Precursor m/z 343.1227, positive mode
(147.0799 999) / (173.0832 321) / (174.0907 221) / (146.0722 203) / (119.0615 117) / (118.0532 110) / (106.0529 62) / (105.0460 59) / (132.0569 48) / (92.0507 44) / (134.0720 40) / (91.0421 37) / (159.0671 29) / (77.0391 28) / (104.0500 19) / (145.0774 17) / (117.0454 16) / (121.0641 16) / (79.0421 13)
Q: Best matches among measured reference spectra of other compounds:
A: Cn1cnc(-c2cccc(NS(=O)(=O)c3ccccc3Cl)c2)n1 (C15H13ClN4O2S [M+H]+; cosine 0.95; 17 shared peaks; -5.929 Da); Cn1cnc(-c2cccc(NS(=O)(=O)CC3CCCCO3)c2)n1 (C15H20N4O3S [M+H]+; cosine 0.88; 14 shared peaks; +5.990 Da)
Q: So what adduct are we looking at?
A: [M+H]+
Q: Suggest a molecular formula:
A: C17H18N4O2S
Q: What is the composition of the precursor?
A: C17H19N4O2S+
Q: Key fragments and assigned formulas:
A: 173.0832 C9H9N4+, 146.0722 C8H8N3+, 92.0507 C6H6N+, 91.0421 C6H5N+
Q: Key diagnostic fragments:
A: 77.0391 = phenyl
Q: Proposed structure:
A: Cc1ccc(C)c(S(=O)(=O)Nc2cccc(-c3ncn(C)n3)c2)c1
Q: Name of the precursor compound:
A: 2,5-dimethyl-N-[3-(1-methyl-1H-1,2,4-triazol-3-yl)phenyl]benzene-1-sulfonamide
Q: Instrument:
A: Bruker timsTOF Pro 2
Q: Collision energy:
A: 60 eV
Q: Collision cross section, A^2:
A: 186.7
